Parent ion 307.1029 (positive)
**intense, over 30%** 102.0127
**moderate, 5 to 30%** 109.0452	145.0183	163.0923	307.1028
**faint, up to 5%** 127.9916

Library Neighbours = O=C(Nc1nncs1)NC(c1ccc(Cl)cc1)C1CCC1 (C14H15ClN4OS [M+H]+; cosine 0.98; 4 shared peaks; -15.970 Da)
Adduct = [M+H]+
Formula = C14H15FN4OS
Fragments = 163.0923 C11H12F+; 145.0183 C3H5N4OS+; 109.0452 C7H6F+; 102.0127 C2H4N3S+
Diagnostic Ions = 109.0452 = fluorobenzyl
Name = 1-[cyclobutyl(4-fluorophenyl)methyl]-3-(1,3,4-thiadiazol-2-yl)urea
Smiles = O=C(Nc1nncs1)NC(c1ccc(F)cc1)C1CCC1
Instrument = Bruker timsTOF Pro 2
Collision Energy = 20 eV
Ccs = 173.9
